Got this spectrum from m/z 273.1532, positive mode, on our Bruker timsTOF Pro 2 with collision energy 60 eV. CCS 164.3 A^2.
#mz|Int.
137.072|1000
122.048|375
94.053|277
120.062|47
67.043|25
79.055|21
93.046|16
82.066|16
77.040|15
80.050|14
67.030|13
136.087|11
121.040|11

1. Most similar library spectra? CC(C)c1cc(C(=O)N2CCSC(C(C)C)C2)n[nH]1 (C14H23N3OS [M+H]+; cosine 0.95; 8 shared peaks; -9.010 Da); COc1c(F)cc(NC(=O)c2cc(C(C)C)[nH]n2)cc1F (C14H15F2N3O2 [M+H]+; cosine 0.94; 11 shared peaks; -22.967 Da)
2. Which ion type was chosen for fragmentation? [M+H]+
3. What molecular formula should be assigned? C12H18F2N4O
4. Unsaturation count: 5
5. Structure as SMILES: CC(C)c1cc(C(=O)NC2CNCCC2(F)F)n[nH]1
